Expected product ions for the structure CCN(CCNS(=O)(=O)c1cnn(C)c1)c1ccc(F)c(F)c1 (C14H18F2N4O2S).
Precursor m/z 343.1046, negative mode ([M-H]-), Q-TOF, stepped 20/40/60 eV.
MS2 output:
strong (>30%): 343.105 [C14H17F2N4O2S-] 156.063 [C8H8F2N-]
medium (5-30%): 128.032 [C6H4F2N-] 81.047 113.021 [C6H3F2-] 154.047 [C8H6F2N-] 250.116 160.018 [C4H6N3O2S-]
weak (<5%): 77.966 [NO2S-] 140.032 [C7H4F2N-] 145.007 [C4H5N2O2S-]
